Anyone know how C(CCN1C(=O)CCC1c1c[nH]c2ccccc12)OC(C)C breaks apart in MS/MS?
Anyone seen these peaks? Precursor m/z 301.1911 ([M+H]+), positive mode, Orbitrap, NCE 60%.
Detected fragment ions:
large, 30-100%: 129.0699 [C10H9+] / 130.0652 [C9H8N+] / 156.0808 [C11H10N+]. medium, 5-30%: 58.0651 [C3H8N+] / 98.0600 [C5H8NO+] / 184.0759 [C12H10NO+]. small, 0-5%: 76.0757 / 241.1338 [C15H17N2O+].
